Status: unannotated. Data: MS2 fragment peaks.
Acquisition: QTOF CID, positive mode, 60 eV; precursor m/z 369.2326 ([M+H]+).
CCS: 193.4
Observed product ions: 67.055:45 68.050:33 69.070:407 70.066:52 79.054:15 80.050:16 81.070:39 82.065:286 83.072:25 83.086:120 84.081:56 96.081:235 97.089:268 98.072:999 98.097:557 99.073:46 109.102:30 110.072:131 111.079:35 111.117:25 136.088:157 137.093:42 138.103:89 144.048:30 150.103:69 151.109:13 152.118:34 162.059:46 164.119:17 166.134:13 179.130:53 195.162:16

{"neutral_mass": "368.2246", "precursor_ion": "C18H33N4O2S+", "fragments": "98.097 C6H12N+; 98.072 C4H8N3+; 97.089 C6H11N+; 82.065 C5H8N+; 69.070 C5H9+", "diagnostic_ions": "84.081 = tetrahydropyridinium (piperidine type)", "formula": "C18H32N4O2S", "rdbe": "5", "groups": "sulfonamide; piperidine", "smiles": "C1CCCC(CCS(=O)(=O)N2CCCC(Cn3nc(C)nc3C)C2)C1"}
